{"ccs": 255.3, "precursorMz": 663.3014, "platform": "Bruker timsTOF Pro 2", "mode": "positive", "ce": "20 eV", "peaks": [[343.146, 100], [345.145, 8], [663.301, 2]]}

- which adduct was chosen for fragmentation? [2M+Na]+
- MolecularFormula: C17H24N2O2S
